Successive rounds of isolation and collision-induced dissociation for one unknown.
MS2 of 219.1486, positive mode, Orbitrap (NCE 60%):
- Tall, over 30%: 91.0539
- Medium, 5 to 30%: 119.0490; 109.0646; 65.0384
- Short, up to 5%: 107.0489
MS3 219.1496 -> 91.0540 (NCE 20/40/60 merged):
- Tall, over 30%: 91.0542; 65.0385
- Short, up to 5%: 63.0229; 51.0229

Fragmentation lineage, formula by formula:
C13H19N2O+ -(C6H12N2O)-> C7H7+
{"adduct": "[M+H]+", "formula": "C13H18N2O", "smiles": "Cc1ccccc1C(=O)N1CCC(N)CC1", "name": "1-(2-METHYLBENZOYL)PIPERIDIN-4-AMINE"}
